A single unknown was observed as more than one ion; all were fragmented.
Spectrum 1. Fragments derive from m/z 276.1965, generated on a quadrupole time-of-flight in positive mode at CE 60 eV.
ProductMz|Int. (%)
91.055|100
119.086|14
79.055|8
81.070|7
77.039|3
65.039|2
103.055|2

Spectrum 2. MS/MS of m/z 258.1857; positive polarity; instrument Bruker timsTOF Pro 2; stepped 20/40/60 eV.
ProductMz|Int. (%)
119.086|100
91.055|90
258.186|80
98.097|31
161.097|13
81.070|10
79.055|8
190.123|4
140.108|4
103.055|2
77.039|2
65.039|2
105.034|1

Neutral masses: 275.1892 from 276.1965 as [M+H]+; 275.1890 from 258.1857 as [M+H-H2O]+.
Chemical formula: C17H25NO2. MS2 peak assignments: from the [M+H-H2O]+ precursor, 161.097 C11H13O+; 119.086 C9H11+; 98.097 C6H12N+; 81.070 C6H9+; 79.055 C6H7+. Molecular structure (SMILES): CC(C)(CC(=O)NCC1CCCC1O)c1ccccc1.
